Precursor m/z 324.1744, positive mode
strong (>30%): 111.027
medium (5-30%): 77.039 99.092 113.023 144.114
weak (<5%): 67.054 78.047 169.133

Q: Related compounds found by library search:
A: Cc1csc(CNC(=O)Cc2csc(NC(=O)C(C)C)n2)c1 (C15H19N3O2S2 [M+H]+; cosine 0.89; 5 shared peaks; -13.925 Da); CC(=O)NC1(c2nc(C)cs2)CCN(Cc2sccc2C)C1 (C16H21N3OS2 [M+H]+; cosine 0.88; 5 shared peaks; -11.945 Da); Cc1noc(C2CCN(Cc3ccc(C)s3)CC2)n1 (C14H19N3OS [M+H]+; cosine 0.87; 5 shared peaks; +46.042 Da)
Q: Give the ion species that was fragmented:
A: [M+H]+
Q: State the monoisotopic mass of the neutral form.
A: 323.1667
Q: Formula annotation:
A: C16H25N3O2S
Q: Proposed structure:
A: CC(C)C(=O)N1CCN(CC(=O)NC(C)c2cccs2)CC1
Q: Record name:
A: 2-[4-(2-methylpropanoyl)piperazin-1-yl]-N-[1-(thiophen-2-yl)ethyl]acetamide
Q: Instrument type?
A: Bruker timsTOF Pro 2
Q: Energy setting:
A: 40 eV
Q: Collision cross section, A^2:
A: 186.9
